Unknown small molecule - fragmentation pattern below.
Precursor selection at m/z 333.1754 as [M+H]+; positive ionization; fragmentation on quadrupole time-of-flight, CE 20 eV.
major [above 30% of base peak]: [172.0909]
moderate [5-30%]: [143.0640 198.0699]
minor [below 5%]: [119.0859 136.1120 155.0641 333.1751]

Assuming [M+H]+, subtracting the adduct gives 333.1754 - 1.0073 = 332.1681 Da for the neutral.
Taking C17H24N4OS from the 35 candidates at 10 ppm (+3.1 ppm error, RDBE 8).
Breaking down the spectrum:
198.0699 C8H12N3OS+, loss of C9H13N
172.0909 C7H14N3S+, loss of C10H11NO
143.0640 C6H11N2S+, loss of C11H14N2O
136.1120 C9H14N+, loss of C8H11N3OS
119.0859 C9H11+, loss of C8H14N4OS
Fragment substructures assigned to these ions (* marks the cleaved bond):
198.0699 *C(=O)NCc1nnc(C(C)(C)C)s1
172.0909 *NCc1nnc(C(C)(C)C)s1
143.0640 *c1nnc(C(C)(C)C)s1
136.1120 *NCCc1ccccc1C
Correct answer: Cc1ccccc1CCNC(=O)NCc1nnc(C(C)(C)C)s1 with formula C17H24N4OS
